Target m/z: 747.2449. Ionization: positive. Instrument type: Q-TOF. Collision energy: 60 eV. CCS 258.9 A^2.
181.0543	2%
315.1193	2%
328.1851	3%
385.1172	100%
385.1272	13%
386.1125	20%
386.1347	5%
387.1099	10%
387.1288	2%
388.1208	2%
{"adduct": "[2M+Na]+", "neutral_mass": "362.1276", "formula": "C16H21F3N2O2S"}
